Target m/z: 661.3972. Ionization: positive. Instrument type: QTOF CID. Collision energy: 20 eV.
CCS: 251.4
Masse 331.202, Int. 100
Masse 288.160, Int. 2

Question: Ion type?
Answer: [2M+H]+
Question: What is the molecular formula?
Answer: C19H26N2O3
Question: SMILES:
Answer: C(COC1CCN(C(=O)C2CC(=O)N(C)C2)C1)Cc1ccccc1
Question: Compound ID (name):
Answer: 1-methyl-4-[3-(3-phenylpropoxy)pyrrolidine-1-carbonyl]pyrrolidin-2-one
